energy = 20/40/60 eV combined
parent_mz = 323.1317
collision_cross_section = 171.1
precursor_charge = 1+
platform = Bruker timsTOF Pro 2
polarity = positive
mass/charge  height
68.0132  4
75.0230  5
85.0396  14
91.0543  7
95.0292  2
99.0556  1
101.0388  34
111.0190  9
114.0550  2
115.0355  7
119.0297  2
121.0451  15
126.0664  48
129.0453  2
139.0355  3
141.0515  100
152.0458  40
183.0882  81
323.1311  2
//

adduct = [M+H]+
neutral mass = 322.1241
precursor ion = C15H17F2N4O2+
fragments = 183.0882 C7H11N4O2+, 141.0515 C8H7F2+, 126.0664 C5H8N3O+
diagnostic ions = 91.0543 = benzyl/tropylium
formula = C15H16F2N4O2
rdbe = 9
groups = methoxy; urea; benzene ring; pyrimidine; aryl fluoride
smiles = COc1cc(NC(=O)N(C)C(C)c2ccc(F)c(F)c2)ncn1
name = 1-[1-(3,4-difluorophenyl)ethyl]-3-(6-methoxypyrimidin-4-yl)-1-methylurea
